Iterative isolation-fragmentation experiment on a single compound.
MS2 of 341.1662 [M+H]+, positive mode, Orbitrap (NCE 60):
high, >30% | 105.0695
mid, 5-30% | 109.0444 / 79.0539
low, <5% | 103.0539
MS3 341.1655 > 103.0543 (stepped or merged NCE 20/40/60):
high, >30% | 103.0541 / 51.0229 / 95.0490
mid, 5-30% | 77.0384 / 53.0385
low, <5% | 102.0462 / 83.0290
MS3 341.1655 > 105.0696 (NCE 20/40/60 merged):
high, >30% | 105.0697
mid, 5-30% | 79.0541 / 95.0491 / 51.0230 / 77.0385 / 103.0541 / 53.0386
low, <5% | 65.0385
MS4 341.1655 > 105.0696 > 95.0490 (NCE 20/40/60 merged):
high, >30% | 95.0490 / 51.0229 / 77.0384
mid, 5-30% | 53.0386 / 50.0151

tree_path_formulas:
C20H22FN2O2+ -(C12H15FN2O2)-> C8H7+
C20H22FN2O2+ -(C12H13FN2O2)-> C8H9+
Neutral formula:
C20H21FN2O2
Translate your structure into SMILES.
Cc1ccc(CN2CC(C(=O)CNc3ccc(F)cc3)CC2=O)cc1
